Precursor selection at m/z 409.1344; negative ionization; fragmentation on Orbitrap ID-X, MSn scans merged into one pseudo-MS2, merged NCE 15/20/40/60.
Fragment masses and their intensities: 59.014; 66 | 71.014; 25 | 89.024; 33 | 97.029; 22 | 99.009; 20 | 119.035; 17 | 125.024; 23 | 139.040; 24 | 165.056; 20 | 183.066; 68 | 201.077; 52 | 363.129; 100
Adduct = [M+HCOO]-
Candidate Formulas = C15H24O10 (-2.1 ppm), C17H18F2N4O3 (+4.1 ppm), C10H26FN4O5PS (+4.5 ppm); 49 CHNOPSFCl formulas within 5 ppm
Formula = C15H24O10
Diagnostic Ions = 59.014 = acetate or sugar cross-ring ion
Class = Terpene glycosides
Smiles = CC1(O)CC(O)C2(O)C=COC(OC3OC(CO)C(O)C(O)C3O)C12
Name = Harpagide
Reported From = Scrophularia ningpoensis, Harpagophytum procumbens, Ajuga reptans, Ajuga decumbens and 70 more
